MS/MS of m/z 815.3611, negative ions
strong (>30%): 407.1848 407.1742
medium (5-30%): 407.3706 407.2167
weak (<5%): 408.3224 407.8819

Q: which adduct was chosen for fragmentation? [2M-H]-. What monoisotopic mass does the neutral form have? 408.1831. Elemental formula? C19H28N4O4S. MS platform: Bruker timsTOF Pro 2. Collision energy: 40 eV. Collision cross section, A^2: 276.7.
